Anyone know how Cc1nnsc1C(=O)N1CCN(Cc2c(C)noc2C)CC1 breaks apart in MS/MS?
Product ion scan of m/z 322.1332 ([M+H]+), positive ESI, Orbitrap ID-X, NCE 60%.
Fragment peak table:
70.065 [220] (C4H8N+)
84.081 [57] (C5H10N+)
118.040 [60]
119.048 [69]
120.056 [153]
135.067 [61]
147.067 [999]
148.075 [364]
159.067 [150]
161.083 [69]
170.072 [75]
172.075 [58]
173.083 [68]
174.103 [70]
187.099 [230]
202.110 [195]
216.125 [49]
